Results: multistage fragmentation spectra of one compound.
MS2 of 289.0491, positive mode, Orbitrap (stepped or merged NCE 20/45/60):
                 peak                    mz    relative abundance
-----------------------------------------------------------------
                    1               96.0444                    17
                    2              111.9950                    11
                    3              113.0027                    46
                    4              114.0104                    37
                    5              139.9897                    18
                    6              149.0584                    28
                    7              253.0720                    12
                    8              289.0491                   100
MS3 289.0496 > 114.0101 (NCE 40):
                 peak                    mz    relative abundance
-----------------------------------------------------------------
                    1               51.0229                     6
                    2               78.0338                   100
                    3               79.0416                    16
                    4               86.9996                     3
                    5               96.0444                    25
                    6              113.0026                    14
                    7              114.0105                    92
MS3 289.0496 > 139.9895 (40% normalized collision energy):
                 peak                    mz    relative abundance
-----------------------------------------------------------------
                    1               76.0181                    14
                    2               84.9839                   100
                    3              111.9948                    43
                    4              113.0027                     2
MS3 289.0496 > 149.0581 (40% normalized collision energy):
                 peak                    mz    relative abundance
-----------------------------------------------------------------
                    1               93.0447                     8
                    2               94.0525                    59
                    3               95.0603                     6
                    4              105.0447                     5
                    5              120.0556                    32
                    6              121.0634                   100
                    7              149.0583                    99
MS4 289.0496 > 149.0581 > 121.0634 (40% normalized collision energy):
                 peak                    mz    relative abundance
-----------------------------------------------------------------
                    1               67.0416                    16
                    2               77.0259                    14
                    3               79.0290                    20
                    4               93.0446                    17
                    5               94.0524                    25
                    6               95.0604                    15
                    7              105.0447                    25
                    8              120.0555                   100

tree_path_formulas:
C13H10ClN4O2+ -(C8H5N3O2)-> C5H5ClN+
C13H10ClN4O2+ -(C7H7N3O)-> C6H3ClNO+
- What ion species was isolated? [M+H]+
- Empirical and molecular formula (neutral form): C13H9ClN4O2
- Enter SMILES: c1(Cl)cnccc1C(=O)Nc1ccc2[nH]c(=O)[nH]c2c1
